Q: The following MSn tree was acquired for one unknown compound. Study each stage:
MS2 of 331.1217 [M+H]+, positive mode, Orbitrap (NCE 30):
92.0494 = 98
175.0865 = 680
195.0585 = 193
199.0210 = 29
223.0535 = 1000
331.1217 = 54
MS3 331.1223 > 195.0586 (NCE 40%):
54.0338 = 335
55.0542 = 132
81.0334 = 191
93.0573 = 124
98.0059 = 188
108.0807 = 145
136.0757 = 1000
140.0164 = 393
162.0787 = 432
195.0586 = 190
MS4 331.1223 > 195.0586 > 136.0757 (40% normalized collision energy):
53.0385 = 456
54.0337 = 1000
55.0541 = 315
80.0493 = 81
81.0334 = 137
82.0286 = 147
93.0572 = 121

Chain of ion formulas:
C16H19N4O2S+ -(C7H8N2O)-> C9H11N2OS+ -(CHNS)-> C8H10NO+
Formula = C16H18N4O2S
Smiles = CCc1cc(=O)n2c(n1)SCC2CC(=O)NCc1ccncc1
